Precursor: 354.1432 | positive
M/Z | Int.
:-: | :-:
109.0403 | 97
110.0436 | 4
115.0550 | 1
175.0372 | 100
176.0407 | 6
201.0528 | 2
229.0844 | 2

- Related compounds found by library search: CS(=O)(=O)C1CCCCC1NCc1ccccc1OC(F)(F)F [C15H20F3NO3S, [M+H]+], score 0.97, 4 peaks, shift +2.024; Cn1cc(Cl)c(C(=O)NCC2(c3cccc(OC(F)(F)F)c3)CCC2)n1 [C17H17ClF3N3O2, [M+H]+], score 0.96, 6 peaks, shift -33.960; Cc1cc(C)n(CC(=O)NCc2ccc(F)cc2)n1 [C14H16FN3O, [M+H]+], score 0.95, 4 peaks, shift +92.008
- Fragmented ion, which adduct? [M+H]+
- what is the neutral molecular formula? C17H18F3N3O2
- Deduce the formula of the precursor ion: C17H19F3N3O2+
- Calculate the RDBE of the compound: 9
- Putative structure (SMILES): Cc1c[nH]nc1C(=O)NCC1(c2cccc(OC(F)(F)F)c2)CCC1
- Instrument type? Bruker timsTOF Pro 2
- Collision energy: 40 eV
- Collision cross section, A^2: 175.5
